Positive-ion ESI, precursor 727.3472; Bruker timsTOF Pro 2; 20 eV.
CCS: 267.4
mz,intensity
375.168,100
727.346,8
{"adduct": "[2M+Na]+", "neutral_mass": "352.1787", "formula": "C21H24N2O3", "fragments": "375.168 C21H24N2NaO3+"}
